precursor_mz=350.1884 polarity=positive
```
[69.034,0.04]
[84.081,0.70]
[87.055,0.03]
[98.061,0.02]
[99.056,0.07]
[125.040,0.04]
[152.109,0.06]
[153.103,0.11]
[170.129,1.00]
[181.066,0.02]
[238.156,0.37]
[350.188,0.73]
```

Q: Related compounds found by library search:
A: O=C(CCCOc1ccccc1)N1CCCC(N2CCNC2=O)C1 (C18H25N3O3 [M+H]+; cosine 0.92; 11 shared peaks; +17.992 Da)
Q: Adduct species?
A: [M+H]+
Q: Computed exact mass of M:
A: 349.1802
Q: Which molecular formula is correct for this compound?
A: C18H24FN3O3
Q: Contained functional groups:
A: amide, urea, benzene ring, piperidine, aryl fluoride
Q: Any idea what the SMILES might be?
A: O=C(CCCOc1ccc(F)cc1)N1CCCC(N2CCNC2=O)C1
Q: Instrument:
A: Bruker timsTOF Pro 2
Q: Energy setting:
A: 20/40/60 eV combined
Q: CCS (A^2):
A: 174.0
